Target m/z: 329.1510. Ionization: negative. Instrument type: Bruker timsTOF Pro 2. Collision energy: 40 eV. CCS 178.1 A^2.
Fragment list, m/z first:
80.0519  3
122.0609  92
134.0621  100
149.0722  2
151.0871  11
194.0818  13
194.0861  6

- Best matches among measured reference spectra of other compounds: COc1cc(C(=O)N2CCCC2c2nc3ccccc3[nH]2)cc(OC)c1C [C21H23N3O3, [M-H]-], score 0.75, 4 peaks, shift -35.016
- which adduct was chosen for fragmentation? [M-H]-
- MolecularFormula: C18H22N2O4
- Exercise: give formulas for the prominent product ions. 194.0818 C10H12NO3-, 151.0871 C8H11N2O-, 134.0621 C8H8NO-, 122.0609 C7H8NO-
- Substructure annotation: amide, methoxy, benzene ring, pyridine
- SMILES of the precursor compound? COc1cccc(COCC(=O)NCc2c(C)cc(C)[nH]c2=O)c1
